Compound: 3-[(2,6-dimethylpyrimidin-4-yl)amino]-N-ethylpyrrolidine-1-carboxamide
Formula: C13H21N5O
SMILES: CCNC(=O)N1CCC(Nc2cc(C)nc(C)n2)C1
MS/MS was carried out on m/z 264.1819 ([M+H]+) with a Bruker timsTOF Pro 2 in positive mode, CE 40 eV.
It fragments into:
# Tall (above 30% of base peak)
124.0873 [C6H10N3+], 150.0666, 193.1452 [C10H17N4+], 219.1245 [C11H15N4O+]
# Medium (5-30%)
70.0658 [C4H8N+], 83.0610 [C4H7N2+], 107.0608 [C6H7N2+], 109.0764 [C6H9N2+], 123.0926 [C7H11N2+], 135.0922 [C8H11N2+], 136.0904, 147.0921 [C9H11N2+], 148.0879 [C8H10N3+], 162.1030 [C9H12N3+], 163.1087, 164.1185 [C9H14N3+], 165.1149 [C8H13N4+], 176.1187 [C10H14N3+], 191.0934 [C9H11N4O+]
# Short (below 5%)
150.1034 [C8H12N3+]
